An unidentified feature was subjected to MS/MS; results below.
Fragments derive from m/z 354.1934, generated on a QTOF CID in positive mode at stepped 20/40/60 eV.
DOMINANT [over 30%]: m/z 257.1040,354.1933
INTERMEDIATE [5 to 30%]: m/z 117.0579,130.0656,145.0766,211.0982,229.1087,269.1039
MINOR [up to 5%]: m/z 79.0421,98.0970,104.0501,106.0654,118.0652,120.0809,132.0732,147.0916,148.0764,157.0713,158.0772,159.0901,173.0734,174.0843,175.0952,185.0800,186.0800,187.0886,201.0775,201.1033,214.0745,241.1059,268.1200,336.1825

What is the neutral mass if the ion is [M+H]+? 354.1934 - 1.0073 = 353.1861 Da.
33 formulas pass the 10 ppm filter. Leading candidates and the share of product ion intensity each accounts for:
C17H28N3O3P -2.0 ppm, 76%
C19H23N5O2 +2.7 ppm, 88%
C19H31NOS2 +4.0 ppm, 76%
C18H27NO6 +6.5 ppm, 81%
The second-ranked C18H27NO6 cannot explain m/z 147.0916, whereas C19H23N5O2 assigns it as C9H11N2+.
Formula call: C19H23N5O2 | +2.7 ppm | RDBE 11
How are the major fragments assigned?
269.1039 C14H13N4O2+, loss of C5H11N
257.1040 C13H13N4O2+, loss of C6H11N
229.1087 C12H13N4O+, loss of C7H11NO
211.0982 C12H11N4+, loss of C7H13NO2
201.0775 C10H9N4O+, loss of C9H15NO
118.0652 C8H8N+, loss of C11H16N4O2
117.0579 C8H7N+, loss of C11H17N4O2
Give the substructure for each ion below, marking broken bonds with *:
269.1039 *CC(CC(*)=O)C(=O)Nc1[nH]nc(-c2ccncc2)c1C
257.1040 *C(=O)CC(*)C(=O)Nc1[nH]nc(-c2ccncc2)c1C
201.0775 *C(=O)Nc1[nH]nc(-c2ccncc2)c1C
Best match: Cc1c(-c2ccncc2)n[nH]c1NC(=O)C1CC(=O)N(C2CCCC2)C1 [C19H23N5O2]
Isomers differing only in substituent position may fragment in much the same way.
